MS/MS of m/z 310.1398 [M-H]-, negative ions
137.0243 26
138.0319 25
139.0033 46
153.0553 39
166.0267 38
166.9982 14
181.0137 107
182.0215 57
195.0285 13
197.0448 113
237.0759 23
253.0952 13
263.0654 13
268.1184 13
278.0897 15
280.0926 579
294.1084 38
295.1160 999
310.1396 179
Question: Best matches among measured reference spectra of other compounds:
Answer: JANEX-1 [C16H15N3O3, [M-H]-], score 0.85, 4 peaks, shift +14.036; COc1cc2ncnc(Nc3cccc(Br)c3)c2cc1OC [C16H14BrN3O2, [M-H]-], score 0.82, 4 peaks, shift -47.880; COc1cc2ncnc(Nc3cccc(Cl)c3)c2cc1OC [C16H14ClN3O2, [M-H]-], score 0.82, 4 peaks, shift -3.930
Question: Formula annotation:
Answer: C14H21N3O5
Question: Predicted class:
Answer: Benzene and substituted derivatives / Benzoic acids and derivatives
Question: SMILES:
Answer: C(CCCOC(=O)c1cc(OC)c(O)c(OC)c1)N=C(N)N
Question: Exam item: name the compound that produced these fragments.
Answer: Leonurine
Question: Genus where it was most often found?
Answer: Leonurus
Question: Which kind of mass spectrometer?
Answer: Orbitrap ID-X
Question: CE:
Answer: NCE 30%
